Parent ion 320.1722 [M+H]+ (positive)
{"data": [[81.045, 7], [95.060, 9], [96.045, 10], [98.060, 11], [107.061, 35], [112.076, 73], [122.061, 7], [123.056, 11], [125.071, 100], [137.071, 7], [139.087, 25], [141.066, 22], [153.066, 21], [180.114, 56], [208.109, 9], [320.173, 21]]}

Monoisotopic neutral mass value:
319.1644
Suggest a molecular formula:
C15H21N5O3
Translate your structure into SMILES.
Cn1c(CN2CCOC(Cn3cccn3)C2)cc(=O)n(C)c1=O
Which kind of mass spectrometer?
Bruker timsTOF Pro 2
Energy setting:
40 eV
Collision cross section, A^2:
169.1
